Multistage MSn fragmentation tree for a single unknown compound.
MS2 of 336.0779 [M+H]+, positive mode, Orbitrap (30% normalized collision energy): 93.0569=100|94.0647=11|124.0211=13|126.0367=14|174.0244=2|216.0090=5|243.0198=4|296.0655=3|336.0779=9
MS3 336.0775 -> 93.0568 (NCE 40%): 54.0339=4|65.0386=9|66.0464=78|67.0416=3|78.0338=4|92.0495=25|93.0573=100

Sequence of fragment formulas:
C16H13F3N3S+ -(C10H6F3N2S)-> C6H7N+
1. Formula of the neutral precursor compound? C16H12F3N3S
2. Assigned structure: N#CC(=C(N)Sc1ccc(N)cc1)c1ccccc1C(F)(F)F
3. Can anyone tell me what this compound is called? Benzeneacetonitrile, .alpha.-[amino[(4-aminophenyl)thio]methylene]-2-(trifluoromethyl)-
